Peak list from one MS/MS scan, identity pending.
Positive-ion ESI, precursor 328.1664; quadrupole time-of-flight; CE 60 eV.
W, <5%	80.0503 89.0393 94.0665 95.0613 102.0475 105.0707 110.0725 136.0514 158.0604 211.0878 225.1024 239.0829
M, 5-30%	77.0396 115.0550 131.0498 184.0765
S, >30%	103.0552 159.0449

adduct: [M+H]+
neutral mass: 327.1583
precursor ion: C18H22N3O3+
diagnostic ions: 77.0396 = phenyl
formula: C18H21N3O3
rdbe: 10
groups: amide; methoxy; benzene ring; furan; pyrazole
smiles: COCCn1nc(C)c(NC(=O)c2oc3ccccc3c2C)c1C
